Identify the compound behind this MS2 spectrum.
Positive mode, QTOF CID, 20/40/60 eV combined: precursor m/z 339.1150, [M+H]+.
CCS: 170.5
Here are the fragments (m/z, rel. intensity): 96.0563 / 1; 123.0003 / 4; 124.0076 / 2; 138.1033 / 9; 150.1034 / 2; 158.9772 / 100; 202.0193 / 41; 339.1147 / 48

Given [M+H]+, one obtains M = 339.1150 - 1.0073 = 338.1077 Da.
Mass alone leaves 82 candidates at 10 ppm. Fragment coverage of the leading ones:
C13H21Cl2FN4O +0.2 ppm, 97%
C14H18F4N2OS +0.4 ppm, 90%
C12H21ClFN4O2P +0.8 ppm, 100%
C10H17F2N6O3P +2.8 ppm, 100%
C16H20Cl2N4 +3.6 ppm, 99%
Coverage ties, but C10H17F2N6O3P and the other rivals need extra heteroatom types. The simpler C16H20Cl2N4 is right (+3.6 ppm; RDBE 8).
Fragment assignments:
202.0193 C9H10Cl2N+, loss of C7H11N3
158.9772 C7H5Cl2+, loss of C9H16N4
138.1033 C7H12N3+, loss of C9H9Cl2N
123.0003 C7H4Cl+, loss of C9H17ClN4
The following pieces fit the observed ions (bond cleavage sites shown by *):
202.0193 *CN(C)Cc1cc(Cl)cc(Cl)c1
158.9772 *Cc1cc(Cl)cc(Cl)c1
138.1033 *c1nnc2n1CCCCC2
The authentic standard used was [(3,5-dichlorophenyl)methyl](methyl)({5H,6H,7H,8H,9H-[1,2,4]triazolo[4,3-a]azepin-3-yl}methyl)amine, C16H20Cl2N4, SMILES CN(Cc1cc(Cl)cc(Cl)c1)Cc1nnc2n1CCCCC2.
